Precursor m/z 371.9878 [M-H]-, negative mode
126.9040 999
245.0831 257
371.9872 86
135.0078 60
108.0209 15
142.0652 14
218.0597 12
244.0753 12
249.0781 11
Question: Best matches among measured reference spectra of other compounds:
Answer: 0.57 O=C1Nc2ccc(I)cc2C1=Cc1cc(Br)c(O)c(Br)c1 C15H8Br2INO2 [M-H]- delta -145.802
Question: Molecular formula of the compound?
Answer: C17H12INO
Question: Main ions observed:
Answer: 245.0831 C17H11NO-; 126.9040 I-
Question: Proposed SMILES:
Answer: c1(-c2c[nH]cc2C(=O)c2ccc(I)cc2)ccccc1
Question: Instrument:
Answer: Orbitrap ID-X
Question: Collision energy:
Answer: 45% (normalized)
